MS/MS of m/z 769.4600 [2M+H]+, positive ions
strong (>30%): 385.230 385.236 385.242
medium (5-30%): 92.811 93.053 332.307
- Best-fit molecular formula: C20H28N6O2
- Number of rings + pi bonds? 10
- Instrument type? Bruker timsTOF Pro 2
- Which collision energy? 40 eV
- CCS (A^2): 272.2
